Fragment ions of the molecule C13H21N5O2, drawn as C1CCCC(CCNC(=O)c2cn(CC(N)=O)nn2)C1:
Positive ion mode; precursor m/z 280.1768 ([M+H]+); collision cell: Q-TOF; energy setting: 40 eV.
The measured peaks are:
| m/z | rel. int. |
|---|---|
| 68.0136 | 11 |
| 69.0703 | 11 |
| 70.0285 | 5 |
| 81.0694 | 4 |
| 82.0290 | 20 |
| 83.0864 | 9 |
| 84.0443 | 3 |
| 85.0381 | 4 |
| 93.0701 | 3 |
| 96.0452 | 3 |
| 97.0400 | 100 |
| 99.0550 | 4 |
| 109.1024 | 4 |
| 111.1173 | 17 |
| 124.0621 | 6 |
| 125.0353 | 47 |
| 128.1437 | 31 |
| 132.0822 | 3 |
| 195.1496 | 16 |
| 207.1498 | 6 |
